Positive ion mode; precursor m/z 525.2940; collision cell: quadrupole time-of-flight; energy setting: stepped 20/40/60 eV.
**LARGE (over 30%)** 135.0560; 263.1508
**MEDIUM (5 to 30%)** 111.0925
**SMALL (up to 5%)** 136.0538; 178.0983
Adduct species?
[2M+H]+
MolecularFormula:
C13H18N4O2
Rings/DBs:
7
What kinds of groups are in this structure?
amide; pyrazole
Assigned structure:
n1cc(C(=O)N2CCN(C(=O)CC)C2)c2n1CCC2
